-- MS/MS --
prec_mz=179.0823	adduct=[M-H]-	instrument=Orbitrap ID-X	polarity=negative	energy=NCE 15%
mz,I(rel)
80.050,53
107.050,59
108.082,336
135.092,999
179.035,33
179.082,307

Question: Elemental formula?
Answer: C9H12N2O2
Question: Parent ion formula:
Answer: C9H11N2O2-
Question: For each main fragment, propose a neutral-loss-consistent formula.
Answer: 135.092 C8H11N2-
Question: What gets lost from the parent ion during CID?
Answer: CO2 (carbon dioxide) to 135.092
Question: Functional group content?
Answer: carboxylic acid; pyrazole
Question: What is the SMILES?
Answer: Cn1ncc(C2CCC2)c1C(=O)O
